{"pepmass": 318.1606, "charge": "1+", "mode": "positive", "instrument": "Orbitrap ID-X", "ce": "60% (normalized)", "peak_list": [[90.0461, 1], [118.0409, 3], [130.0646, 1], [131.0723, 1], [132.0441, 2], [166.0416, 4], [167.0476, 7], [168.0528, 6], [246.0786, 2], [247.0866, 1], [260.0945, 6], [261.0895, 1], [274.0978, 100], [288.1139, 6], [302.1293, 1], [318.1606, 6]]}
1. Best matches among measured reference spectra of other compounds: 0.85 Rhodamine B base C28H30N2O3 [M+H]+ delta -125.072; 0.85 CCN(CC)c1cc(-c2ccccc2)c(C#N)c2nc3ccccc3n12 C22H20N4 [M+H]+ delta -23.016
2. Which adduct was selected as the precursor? [M]+
3. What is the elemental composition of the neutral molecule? C20H20N3O+
4. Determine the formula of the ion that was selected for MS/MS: C20H20N3O+
5. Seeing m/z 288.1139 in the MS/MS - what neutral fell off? C2H6
6. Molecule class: Organoheterocyclic compounds > Benzoxazines > Phenoxazines
7. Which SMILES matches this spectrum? CC[N+](CC)=c1ccc2nc3c(cc(N)c4ccccc43)oc-2c1
8. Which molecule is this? nile blue(1+)
